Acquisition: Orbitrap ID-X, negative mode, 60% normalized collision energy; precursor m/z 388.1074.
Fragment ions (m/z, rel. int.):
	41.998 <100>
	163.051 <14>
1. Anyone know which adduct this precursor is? [M+Cl]-
2. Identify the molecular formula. C19H19N3O4
3. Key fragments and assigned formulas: 163.051 C8H7N2O2-; 41.998 CNO-
4. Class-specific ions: 41.998 = cyanate
5. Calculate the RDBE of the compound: 12
6. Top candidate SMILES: COc1cccc(N2CC(NC(=O)c3cccc(C(N)=O)c3)CC2=O)c1
